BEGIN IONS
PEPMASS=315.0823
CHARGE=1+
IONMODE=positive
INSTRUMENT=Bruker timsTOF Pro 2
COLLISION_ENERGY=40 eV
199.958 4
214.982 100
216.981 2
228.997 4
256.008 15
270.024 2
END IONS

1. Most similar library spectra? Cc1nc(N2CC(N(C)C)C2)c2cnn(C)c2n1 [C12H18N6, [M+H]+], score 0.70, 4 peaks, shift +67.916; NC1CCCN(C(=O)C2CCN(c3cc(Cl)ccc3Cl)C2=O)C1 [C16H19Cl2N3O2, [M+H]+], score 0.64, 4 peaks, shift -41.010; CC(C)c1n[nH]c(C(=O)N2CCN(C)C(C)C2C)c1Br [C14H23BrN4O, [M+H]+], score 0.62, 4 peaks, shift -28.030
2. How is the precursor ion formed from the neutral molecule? [M+H]+
3. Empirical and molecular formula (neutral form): C12H19BrN4O
4. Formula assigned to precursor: C12H20BrN4O+
5. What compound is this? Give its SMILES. CC(C)c1n[nH]c(C(=O)N(C)C2CCNC2)c1Br
6. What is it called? 4-bromo-N-methyl-3-(propan-2-yl)-N-(pyrrolidin-3-yl)-1H-pyrazole-5-carboxamide
